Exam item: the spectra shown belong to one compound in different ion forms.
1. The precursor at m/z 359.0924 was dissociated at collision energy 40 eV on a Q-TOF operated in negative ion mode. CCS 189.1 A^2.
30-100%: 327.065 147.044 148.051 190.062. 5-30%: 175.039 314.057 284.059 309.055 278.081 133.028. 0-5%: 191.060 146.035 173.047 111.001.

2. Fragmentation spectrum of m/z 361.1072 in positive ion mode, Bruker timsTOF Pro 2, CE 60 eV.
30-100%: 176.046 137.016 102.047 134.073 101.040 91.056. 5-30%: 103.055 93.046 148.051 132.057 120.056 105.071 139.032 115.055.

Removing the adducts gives 360.0997 from 359.0924 as [M-H]-, 360.0999 from 361.1072 as [M+H]+.
{"formula": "C17H17ClN4O3", "fragments": "from the [M+H]+ precursor, 137.016 C8H6Cl+, 103.055 C8H7+, 102.047 C8H6+, 101.040 C8H5+, 91.056 C7H7+", "smiles": "C(COC)(NC(=O)c1cnc2c(cnn2C)c1O)c1ccc(Cl)cc1"}
